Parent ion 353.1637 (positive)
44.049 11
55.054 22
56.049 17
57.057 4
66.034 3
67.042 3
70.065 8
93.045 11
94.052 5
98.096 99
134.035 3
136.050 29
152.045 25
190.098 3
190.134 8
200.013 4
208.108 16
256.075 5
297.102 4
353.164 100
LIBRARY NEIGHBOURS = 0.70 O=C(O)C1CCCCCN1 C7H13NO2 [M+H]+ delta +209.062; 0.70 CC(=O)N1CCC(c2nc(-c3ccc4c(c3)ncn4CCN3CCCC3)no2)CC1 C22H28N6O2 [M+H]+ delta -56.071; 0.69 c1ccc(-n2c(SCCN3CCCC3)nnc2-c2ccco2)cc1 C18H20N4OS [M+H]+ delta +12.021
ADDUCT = [M+H]+
FORMULA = C16H24N4O3S
FRAGMENTS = 297.102 C12H17N4O3S+, 256.075 C10H14N3O3S+, 136.050 C6H6N3O+, 98.096 C6H12N+, 70.065 C4H8N+, 56.049 C3H6N+, 55.054 C4H7+, 44.049 C2H6N+
RDBE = 7
SMILES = CCCCn1nc2ccc(S(=O)(=O)N3CCCCCC3)cn2c1=O
NAME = 6-(AZEPANE-1-SULFONYL)-2-BUTYL-2H,3H-[1,2,4]TRIAZOLO[4,3-A]PYRIDIN-3-ONE
INSTRUMENT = Orbitrap ID-X, MSn scans merged into one pseudo-MS2
COLLISION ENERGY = merged NCE 20/40/45/60
